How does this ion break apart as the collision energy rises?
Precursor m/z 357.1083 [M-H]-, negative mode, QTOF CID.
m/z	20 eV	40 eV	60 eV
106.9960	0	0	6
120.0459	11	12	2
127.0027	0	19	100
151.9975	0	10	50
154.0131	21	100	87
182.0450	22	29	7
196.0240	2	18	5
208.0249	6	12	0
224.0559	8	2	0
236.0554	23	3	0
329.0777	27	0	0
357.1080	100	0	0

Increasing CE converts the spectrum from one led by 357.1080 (C19H18FN2O2S-) to one led by 127.0027 (C6H4FS-).
Formula	C19H19FN2O2S
Smiles	c1(C(=O)NCCC(=O)NC2CCSc3c(F)cccc32)ccccc1
